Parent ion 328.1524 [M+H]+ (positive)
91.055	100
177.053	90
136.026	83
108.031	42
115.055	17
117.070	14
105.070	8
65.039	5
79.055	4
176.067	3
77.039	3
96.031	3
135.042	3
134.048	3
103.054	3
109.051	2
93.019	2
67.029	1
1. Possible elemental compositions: C12H26FN3O2S2 (+0.2 ppm), C15H17N7O2 (+2.3 ppm), C14H27ClFNO2S (+4.9 ppm), C14H24F3NO2S (-8.7 ppm), C13H16F3N7 (+9.8 ppm); 43 CHNOPSFCl formulas within 10 ppm
2. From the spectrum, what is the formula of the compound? C15H17N7O2
3. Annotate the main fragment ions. 177.053 C6H5N6O+, 117.070 C9H9+, 115.055 C9H7+, 105.070 C8H9+, 91.055 C7H7+
4. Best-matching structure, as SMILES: Cc1nc(C(=O)NC(CO)Cc2ccccc2)nn1-c1nnc[nH]1
5. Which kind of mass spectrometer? Bruker timsTOF Pro 2
6. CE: 60 eV
7. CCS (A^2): 178.6
